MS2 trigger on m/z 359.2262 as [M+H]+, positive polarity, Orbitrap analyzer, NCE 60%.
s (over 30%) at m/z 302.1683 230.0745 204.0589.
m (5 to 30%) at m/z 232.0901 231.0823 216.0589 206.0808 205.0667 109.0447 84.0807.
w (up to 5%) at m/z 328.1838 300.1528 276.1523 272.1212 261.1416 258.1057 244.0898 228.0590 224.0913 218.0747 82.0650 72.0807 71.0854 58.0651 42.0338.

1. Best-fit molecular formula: C20H30N4S
2. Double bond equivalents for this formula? 8
3. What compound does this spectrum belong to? 4-(4-methyl-1-piperazinyl)-6-tert-pentyl-5,6,7,8-tetrahydro[1]benzothieno[2,3-d]pyrimidine
4. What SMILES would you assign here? CCC(C)(C)C1CCc2sc3ncnc(N4CCN(C)CC4)c3c2C1
